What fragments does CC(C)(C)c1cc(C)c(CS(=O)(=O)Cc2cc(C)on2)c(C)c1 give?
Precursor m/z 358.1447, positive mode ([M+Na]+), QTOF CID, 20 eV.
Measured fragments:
93.0307:5 147.1184:4 175.1493:100 184.0025:5 224.1417:6 294.1836:19 358.1445:57
Ion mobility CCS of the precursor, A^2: 209.4
